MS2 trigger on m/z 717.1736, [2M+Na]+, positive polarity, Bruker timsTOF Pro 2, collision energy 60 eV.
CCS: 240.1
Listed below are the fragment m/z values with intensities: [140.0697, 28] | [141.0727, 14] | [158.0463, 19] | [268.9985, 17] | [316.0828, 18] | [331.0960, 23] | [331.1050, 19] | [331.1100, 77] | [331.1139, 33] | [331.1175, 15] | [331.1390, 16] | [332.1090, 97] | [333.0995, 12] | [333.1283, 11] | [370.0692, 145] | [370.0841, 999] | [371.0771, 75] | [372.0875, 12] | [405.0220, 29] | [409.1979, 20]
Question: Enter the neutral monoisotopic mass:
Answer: 347.0917
Question: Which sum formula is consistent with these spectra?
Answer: C16H14FN3O5
Question: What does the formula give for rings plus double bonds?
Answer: 11
Question: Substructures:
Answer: amide; methoxy; nitro; carbamate; benzene ring; aryl fluoride
Question: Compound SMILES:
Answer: COC(=O)Nc1cc(NC(=O)Cc2ccc([N+](=O)[O-])cc2)ccc1F
